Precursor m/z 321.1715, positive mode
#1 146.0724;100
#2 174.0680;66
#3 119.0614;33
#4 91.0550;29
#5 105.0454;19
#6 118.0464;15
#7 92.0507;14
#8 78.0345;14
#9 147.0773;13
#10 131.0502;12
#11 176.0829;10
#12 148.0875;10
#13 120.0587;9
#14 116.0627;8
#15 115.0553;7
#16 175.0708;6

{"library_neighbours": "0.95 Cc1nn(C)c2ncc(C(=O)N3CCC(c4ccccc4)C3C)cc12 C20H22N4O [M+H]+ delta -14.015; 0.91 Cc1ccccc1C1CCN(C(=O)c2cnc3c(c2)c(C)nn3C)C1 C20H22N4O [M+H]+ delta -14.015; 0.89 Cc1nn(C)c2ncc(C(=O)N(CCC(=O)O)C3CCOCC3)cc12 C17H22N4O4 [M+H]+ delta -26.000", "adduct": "[M+H]+", "neutral_mass": "320.1637", "formula": "C19H20N4O", "precursor_ion": "C19H21N4O+", "diagnostic_ions": "91.0550 = benzyl/tropylium", "smiles": "Cc1nn(C)c2ncc(C(=O)N3CCC(c4ccccc4)C3)cc12", "instrument": "Bruker timsTOF Pro 2", "collision_energy": "60 eV", "ccs": "182.4"}
